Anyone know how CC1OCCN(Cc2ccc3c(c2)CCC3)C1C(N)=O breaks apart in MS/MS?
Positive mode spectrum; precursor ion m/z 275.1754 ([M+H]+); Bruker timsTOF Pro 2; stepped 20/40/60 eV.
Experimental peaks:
strong (>30%): 131.0864 [C10H11+]
medium (5-30%): 91.0552 [C7H7+] 115.0550 [C9H7+] 116.0629 [C9H8+] 129.0706 [C10H9+] 275.1763 [C16H23N2O2+]
CCS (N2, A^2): 166.5
